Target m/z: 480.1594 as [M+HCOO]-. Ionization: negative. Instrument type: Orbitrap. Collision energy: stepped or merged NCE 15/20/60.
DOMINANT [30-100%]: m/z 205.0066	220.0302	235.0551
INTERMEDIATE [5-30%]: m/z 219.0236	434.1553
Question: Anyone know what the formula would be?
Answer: C24H25N3O3S
Question: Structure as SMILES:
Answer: CCN(Cc1ccccc1)C(=O)Cc1csc2nc(-c3ccc(OC)c(OC)c3)cn12
